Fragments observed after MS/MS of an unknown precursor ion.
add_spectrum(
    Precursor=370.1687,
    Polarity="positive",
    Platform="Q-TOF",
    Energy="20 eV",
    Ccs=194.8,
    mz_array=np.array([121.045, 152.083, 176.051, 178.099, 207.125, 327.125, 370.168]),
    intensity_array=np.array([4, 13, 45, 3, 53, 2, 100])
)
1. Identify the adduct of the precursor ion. [M+H]+
2. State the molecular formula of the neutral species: C19H20FN5O2
3. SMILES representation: COc1ccnc(N2CCN(Cc3ncc(-c4ccc(F)cc4)o3)CC2)n1
